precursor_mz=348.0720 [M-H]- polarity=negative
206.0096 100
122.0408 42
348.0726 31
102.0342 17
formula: C14H17F2NO5S
precursor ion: C14H16F2NO5S-
rdbe: 6
smiles: O=C(O)C1(CNS(=O)(=O)c2ccc(C(F)F)cc2)CCOCC1
instrument: Bruker timsTOF Pro 2
collision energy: 20/40/60 eV combined
ccs: 185.4
